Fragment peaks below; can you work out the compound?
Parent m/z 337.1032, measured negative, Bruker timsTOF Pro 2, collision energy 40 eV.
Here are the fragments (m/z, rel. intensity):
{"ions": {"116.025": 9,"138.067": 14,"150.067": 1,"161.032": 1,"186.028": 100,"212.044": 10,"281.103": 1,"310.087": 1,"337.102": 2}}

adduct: [M-H]-
formula: C14H13F3N6O
smiles: N#Cc1ccc(C(F)(F)F)nc1N1CCC(c2nc(=O)[nH][nH]2)CC1
